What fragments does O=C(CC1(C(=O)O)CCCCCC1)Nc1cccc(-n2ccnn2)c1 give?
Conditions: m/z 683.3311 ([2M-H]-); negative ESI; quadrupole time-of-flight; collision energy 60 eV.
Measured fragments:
strong (>30%): 159.0675 [C8H7N4-] 181.0868 [C10H13O3-]
medium (5-30%): 341.1619 [C18H21N4O3-] 295.1451 297.1718 [C17H21N4O-]
weak (<5%): 131.0613 137.0967 [C9H13O-]
Collision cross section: 251.3
